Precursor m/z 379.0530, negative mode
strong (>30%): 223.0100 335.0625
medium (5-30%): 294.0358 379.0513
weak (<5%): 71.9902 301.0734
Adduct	[M-H]-
Formula	C17H17ClN2O4S
Fragments	335.0625 C16H16ClN2O2S-
Smiles	O=C(O)c1csc(CNC(=O)C2(c3cccc(Cl)c3)CCOCC2)n1
Name	2-({[4-(3-chlorophenyl)oxan-4-yl]formamido}methyl)-1,3-thiazole-4-carboxylic acid
Instrument	Bruker timsTOF Pro 2
Collision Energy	20 eV
Ccs	190.8
